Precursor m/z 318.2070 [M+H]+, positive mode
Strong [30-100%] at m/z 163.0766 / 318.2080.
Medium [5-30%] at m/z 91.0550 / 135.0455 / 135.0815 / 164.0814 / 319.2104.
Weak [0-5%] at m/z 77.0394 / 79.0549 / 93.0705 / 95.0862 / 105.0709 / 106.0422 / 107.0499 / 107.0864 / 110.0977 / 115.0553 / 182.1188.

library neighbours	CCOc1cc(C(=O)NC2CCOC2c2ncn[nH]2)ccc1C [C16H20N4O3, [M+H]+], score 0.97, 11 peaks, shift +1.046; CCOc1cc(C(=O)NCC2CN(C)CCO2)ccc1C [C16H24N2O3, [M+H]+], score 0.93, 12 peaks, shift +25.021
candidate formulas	C12H27N7OS (-0.2 ppm), C19H27NO3 (+2.0 ppm), C17H29F2NS (+2.7 ppm), C14H28ClN5O (+4.7 ppm), C13H28N5O2P (+5.2 ppm); 13 CHNOPSFCl formulas within 10 ppm
formula	C19H27NO3
fragments	163.0766 C10H11O2+, 135.0815 C9H11O+, 135.0455 C8H7O2+, 107.0499 C7H7O+, 91.0550 C7H7+, 79.0549 C6H7+, 77.0394 C6H5+
smiles	CCOc1cc(C(=O)N2CCC(C3CCOCC3)C2)ccc1C
name	1-(3-ethoxy-4-methylbenzoyl)-3-(oxan-4-yl)pyrrolidine
instrument	Bruker timsTOF Pro 2
collision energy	20/40/60 eV combined
ccs	185.0
